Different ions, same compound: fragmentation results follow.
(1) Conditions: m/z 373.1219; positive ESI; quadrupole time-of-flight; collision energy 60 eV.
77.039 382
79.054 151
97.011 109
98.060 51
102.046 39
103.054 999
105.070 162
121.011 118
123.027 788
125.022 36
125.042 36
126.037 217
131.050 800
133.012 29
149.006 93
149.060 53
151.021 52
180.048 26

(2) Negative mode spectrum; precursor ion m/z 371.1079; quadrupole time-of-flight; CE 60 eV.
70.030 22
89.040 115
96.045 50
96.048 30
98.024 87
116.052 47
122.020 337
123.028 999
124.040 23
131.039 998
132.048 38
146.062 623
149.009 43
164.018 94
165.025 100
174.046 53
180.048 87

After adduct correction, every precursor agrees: 372.1146 from 373.1219 as [M+H]+; 372.1152 from 371.1079 as [M-H]-.
formula: C19H20N2O4S
fragments: from the [M-H]- precursor, 164.018 C8H6NOS-; 146.062 C9H8NO-; 123.028 C7H7S-; 122.020 C7H6S-; 89.040 C7H5-
smiles: CN1C(=O)CC(C(=O)NCCc2ccc(C(=O)O)cc2)C1c1cccs1
